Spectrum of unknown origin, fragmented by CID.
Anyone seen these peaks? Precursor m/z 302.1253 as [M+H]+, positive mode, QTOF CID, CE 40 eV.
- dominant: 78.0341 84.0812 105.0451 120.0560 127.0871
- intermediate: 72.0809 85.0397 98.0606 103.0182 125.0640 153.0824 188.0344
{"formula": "C14H15N5O3", "smiles": "CCCC1NC(=O)N(Cc2nc(-c3ccccn3)no2)C1=O"}
